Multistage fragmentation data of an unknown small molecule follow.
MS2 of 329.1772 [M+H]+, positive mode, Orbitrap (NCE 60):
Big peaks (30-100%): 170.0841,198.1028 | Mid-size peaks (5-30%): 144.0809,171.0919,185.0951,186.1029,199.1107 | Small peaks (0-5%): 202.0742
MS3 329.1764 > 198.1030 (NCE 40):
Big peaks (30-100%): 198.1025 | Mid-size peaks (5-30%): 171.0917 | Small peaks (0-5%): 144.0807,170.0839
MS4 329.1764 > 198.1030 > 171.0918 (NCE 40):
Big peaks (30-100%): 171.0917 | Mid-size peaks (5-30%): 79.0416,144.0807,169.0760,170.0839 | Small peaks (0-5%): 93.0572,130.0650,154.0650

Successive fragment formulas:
C21H21N4+ -(C9H9N)-> C12H12N3+ -(CHN)-> C11H11N2+
{"formula": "C21H20N4", "class": "Tryptamines and derivatives", "smiles": "c12ccccc1c(CCNc1ccc(Nc3ccncc3)cc1)c[nH]2", "name": "Serdemetan"}
